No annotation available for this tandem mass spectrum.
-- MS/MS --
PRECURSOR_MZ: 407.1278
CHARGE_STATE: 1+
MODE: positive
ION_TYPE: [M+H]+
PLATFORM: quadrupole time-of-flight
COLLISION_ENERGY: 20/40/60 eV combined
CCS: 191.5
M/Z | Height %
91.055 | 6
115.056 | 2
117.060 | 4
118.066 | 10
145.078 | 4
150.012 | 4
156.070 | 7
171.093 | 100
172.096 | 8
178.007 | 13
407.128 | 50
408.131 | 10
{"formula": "C22H19ClN4O2", "groups": "amide; benzene ring; imidazole; aryl chloride", "smiles": "Cc1onc(-c2ccccc2Cl)c1C(=O)NC(C)c1nccn1-c1ccccc1"}
